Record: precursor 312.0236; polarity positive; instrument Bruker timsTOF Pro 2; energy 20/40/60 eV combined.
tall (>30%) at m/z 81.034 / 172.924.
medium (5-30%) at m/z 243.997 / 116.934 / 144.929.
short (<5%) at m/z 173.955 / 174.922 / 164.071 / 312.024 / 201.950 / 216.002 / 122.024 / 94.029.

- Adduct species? [M+H]+
- MolecularFormula: C13H14BrNO3
- Elucidated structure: CC(C)N(Cc1ccco1)C(=O)c1coc(Br)c1
- Structure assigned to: 5-bromo-N-[(furan-2-yl)methyl]-N-(propan-2-yl)furan-3-carboxamide
